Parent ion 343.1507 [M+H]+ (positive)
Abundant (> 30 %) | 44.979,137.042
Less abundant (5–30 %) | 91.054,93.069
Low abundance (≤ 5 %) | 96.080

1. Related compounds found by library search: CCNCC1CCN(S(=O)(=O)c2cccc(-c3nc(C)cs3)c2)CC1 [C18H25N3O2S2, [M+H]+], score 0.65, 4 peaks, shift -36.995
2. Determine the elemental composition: C16H26N2O2S2
3. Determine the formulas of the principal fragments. 137.042 C8H9S+; 93.069 C7H9+; 44.979 CHS+
4. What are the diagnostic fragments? 91.054 = benzyl/tropylium
5. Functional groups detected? tertiary amine; sulfonamide; thioether; benzene ring; piperidine
6. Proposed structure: CCS(=O)(=O)NCC1CCN(Cc2ccccc2SC)CC1
7. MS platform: Orbitrap ID-X
8. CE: 60% (normalized)
